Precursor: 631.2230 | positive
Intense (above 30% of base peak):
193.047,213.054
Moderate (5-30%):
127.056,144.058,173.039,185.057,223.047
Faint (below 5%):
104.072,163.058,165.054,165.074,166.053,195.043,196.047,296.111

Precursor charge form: [2M+H]+
Give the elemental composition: C15H16F3NO3
Top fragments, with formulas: 173.039 C11H6FO+
Calc. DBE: 7
Annotation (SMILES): CC(C(=O)O)N(C)C(=O)C1CC1c1ccccc1C(F)(F)F
Which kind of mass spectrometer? Bruker timsTOF Pro 2
Which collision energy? 60 eV
CCS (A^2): 233.4
